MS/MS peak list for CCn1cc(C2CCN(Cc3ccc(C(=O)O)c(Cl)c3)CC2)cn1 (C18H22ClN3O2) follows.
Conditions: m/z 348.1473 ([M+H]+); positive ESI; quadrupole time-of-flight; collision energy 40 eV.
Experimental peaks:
strong (>30%): 141.0110 169.0058
medium (5-30%): 123.0924 252.0793
weak (<5%): 180.1501 348.1475
CCS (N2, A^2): 191.5
